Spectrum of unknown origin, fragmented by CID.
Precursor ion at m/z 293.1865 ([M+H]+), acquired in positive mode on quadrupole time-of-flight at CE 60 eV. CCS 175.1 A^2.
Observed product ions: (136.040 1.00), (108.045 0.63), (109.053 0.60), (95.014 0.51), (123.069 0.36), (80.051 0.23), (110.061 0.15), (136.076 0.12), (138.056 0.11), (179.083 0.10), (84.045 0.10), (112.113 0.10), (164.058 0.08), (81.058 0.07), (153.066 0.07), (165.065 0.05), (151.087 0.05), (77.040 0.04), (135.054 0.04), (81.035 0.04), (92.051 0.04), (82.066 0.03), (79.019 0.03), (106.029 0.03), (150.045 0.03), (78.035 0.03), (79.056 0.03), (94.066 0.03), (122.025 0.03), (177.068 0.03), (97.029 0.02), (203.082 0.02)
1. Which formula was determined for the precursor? C16H25N2O3+
2. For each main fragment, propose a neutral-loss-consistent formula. 136.040 C7H6NO2+, 109.053 C6H7NO+, 108.045 C6H6NO+
3. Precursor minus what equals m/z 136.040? C9H19NO
4. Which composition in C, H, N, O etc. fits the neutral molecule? C16H24N2O3
5. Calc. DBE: 6
6. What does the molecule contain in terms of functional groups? amide, methoxy, pyridine, pyrrolidine
7. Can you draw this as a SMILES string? CCCC1(COC)CCCN1C(=O)c1ccc(=O)n(C)c1
